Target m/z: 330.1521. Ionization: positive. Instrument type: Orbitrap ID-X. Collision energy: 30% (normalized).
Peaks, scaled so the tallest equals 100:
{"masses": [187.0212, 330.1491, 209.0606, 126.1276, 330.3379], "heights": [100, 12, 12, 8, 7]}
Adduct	[M+H]+
Precursor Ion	C19H24NO2S+
Fragments	187.0212 C11H7OS+; 126.1276 C8H16N+
Formula	C19H23NO2S
Rdbe	9
Smiles	O=C(NCC(O)C1CCCCC1)c1ccc(-c2ccsc2)cc1
